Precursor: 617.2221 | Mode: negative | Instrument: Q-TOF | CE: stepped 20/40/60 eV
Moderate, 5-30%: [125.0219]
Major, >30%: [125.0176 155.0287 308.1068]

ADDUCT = [2M-H]-
FORMULA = C14H19N3O3S
SMILES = O=C(Nc1nc2c(s1)COCC2)NC1CC(CO)C2CC12
